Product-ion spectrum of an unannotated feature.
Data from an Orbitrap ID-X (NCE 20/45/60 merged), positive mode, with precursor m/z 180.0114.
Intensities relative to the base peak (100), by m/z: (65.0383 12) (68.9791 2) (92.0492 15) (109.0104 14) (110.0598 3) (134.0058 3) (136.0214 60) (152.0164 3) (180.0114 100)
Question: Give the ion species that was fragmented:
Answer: [M+H]+
Question: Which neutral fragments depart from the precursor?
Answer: CO2 (carbon dioxide) to 136.0214; CH2O2 (formic acid (or H2O + CO)) to 134.0058
Question: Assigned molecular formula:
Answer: C8H5NO2S
Question: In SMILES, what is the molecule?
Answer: c1ccnc2sc(C(=O)O)cc12
